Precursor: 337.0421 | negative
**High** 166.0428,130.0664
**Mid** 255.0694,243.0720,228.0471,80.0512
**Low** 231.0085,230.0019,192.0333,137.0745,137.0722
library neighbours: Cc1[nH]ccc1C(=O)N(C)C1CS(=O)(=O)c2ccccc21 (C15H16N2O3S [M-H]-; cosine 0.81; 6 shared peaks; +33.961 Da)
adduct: [M-H]-
formula: C15H15ClN2O3S
fragments: 255.0694 C15H12ClN2-; 166.0428 C9H9ClN-; 137.0722 C7H9N2O-; 130.0664 C9H8N-; 80.0512 C5H6N-
smiles: Cc1[nH]ccc1C(=O)N(C)C1CS(=O)(=O)c2ccc(Cl)cc21
instrument: Bruker timsTOF Pro 2
collision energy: 40 eV
ccs: 176.8
